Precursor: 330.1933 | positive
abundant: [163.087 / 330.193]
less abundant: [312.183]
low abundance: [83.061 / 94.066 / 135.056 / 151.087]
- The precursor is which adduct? [M+H]+
- Possible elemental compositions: C17H23N5O2 (+2.6 ppm), C13H28FNO7 (+3.2 ppm), C11H25F2N5O4 (-4.4 ppm), C14H27ClF3N3 (+4.4 ppm), C9H27N7O4S (+4.6 ppm); 26 CHNOPSFCl formulas within 10 ppm
- Which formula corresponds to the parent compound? C17H23N5O2
- Connectivity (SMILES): Cc1cnn(C2C(O)CC2NC(=O)c2nn(C)c3c2CCCC3)c1
- Instrument: Bruker timsTOF Pro 2
- Energy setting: 20/40/60 eV combined
- CCS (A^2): 183.8
